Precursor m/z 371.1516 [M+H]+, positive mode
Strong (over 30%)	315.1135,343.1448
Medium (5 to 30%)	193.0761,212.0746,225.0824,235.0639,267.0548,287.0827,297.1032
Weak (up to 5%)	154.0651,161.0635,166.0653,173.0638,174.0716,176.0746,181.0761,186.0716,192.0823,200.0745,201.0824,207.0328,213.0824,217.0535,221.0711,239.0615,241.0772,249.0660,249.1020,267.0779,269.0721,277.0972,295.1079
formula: C19H19FN4O3
fragments: 161.0635 C10H8FN+
groups: ester, benzene ring, pyridine, aryl fluoride
smiles: CCOC(=O)c1cn(CC)c2cc(-n3cc(C4CC4)nn3)c(F)cc2c1=O
instrument: Orbitrap ID-X
collision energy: merged NCE 15/20/60
